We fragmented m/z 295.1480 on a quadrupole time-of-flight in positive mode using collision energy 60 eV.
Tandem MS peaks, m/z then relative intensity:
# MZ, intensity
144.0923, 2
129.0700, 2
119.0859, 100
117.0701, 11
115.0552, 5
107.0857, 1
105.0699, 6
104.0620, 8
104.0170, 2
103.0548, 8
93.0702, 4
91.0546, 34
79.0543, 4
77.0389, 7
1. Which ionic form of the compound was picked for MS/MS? [M+H]+
2. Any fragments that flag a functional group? 91.0546 = benzyl/tropylium; 77.0389 = phenyl
3. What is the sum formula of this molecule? C15H22N2O2S
4. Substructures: amide; thioether; benzene ring
5. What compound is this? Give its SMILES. Cc1cc(C)cc(CC(C)NC(=O)CSCC(N)=O)c1
6. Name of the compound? 2-[(carbamoylmethyl)sulfanyl]-N-[1-(3,5-dimethylphenyl)propan-2-yl]acetamide
